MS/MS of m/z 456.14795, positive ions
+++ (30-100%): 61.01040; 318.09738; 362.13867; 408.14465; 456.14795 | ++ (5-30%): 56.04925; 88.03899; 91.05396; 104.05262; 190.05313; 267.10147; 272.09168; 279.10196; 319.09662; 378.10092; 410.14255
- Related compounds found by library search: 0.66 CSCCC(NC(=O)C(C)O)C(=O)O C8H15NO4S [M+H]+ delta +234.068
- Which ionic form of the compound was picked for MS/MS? [M+H]+
- What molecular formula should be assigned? C24H25NO6S
- Which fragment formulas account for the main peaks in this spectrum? 408.14465 C23H22NO6+, 362.13867 C22H20NO4+, 318.09738 C16H16NO6+, 272.09168 C15H14NO4+, 61.01040 C2H5S+
- Class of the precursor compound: Amino acids, peptides, and analogues
- SMILES: CSCCC(NC(=O)COc1ccc2c(C)c(Cc3ccccc3)c(=O)oc2c1)C(=O)O
- Title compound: EiM07-17099
- Instrument: Orbitrap ID-X
- CE: NCE 20%
